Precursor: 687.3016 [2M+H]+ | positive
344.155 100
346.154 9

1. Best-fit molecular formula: C17H21N5OS
2. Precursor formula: C34H43N10O2S2+
3. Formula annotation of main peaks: 344.155 C17H22N5OS+
4. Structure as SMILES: CC(C)(C)c1nnc2n1CCN(Cc1coc(-c3cccs3)n1)C2
5. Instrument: Bruker timsTOF Pro 2
6. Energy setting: 40 eV
7. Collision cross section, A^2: 255.9
